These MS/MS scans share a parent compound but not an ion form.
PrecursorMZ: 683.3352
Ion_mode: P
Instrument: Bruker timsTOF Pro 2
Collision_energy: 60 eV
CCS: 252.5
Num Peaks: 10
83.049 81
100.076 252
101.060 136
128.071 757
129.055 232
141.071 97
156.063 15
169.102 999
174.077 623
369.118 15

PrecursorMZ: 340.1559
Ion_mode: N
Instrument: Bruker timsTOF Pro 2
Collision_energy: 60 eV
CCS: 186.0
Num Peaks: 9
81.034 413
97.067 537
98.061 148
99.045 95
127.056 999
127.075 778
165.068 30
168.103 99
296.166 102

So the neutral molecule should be 341.1640 from 683.3352 as [2M+H]+, 341.1632 from 340.1559 as [M-H]-.
{"formula": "C20H23NO4", "fragments": "from the [2M+H]+ precursor, 174.077 C7H12NO4+, 169.102 C13H13+, 129.055 C6H9O3+, 128.071 C6H10NO2+, 100.076 C5H10NO+", "smiles": "C(=O)(NC(C)(C)c1ccc2ccccc2c1)C1CC(C)C(C(=O)O)O1"}
